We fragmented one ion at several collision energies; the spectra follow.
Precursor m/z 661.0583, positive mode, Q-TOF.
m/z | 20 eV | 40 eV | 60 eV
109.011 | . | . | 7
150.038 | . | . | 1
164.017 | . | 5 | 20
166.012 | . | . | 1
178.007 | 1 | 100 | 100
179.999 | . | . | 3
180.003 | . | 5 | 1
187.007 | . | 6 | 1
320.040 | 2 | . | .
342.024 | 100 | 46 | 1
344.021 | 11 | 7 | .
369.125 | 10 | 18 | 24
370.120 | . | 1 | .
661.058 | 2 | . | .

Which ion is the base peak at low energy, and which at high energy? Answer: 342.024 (C15H13NNaO3S2+) and 178.007 (C7H7NaO2S+), respectively.
What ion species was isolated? [2M+Na]+. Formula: C15H13NO3S2. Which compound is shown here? 2-[(2-methoxybenzenesulfinyl)methyl]-5-(thiophen-2-yl)-1,3-oxazole. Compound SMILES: COc1ccccc1S(=O)Cc1ncc(-c2cccs2)o1.
